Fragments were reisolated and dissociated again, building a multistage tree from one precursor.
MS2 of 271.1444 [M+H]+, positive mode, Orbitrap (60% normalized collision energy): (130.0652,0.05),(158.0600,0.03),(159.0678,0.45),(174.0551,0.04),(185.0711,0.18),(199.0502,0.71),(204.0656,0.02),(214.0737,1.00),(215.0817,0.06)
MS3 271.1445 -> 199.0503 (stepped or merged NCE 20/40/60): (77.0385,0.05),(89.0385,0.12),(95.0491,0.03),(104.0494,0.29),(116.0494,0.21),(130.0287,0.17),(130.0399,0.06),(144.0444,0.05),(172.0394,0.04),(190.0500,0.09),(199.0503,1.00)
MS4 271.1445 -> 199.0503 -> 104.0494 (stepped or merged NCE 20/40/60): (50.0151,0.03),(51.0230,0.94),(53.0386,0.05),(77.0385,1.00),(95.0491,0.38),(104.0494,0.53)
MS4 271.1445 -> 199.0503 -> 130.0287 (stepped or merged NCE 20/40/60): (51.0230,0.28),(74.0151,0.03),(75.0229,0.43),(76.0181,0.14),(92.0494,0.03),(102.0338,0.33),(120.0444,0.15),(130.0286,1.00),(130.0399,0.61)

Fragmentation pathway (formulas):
C16H19N2O2+ -(C5H12)-> C11H7N2O2+
- What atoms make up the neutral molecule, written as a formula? C16H18N2O2
- What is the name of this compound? Quinolactacin A
- Structure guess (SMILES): CCC(C)C1NC(=O)c2c1n(C)c1ccccc1c2=O
